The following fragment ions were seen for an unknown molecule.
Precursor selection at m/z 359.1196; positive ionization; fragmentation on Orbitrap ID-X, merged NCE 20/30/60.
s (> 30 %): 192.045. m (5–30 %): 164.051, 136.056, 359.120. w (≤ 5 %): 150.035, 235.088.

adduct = [M+H]+
formula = C19H16F2N2O3
smiles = C1(=O)CCc2cc(C(=O)N3CCOc4cccc(F)c4C3)c(F)cc2N1
